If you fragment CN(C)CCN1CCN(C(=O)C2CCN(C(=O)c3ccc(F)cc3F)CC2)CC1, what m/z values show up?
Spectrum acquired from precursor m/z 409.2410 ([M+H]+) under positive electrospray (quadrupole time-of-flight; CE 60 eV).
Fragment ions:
- 70.0653 | 4
- 72.0808 | 19
- 84.0804 | 3
- 113.0198 | 5
- 113.1075 | 12
- 141.0151 | 100
- 170.0418 | 3
- 224.0885 | 6
- 321.1395 | 3
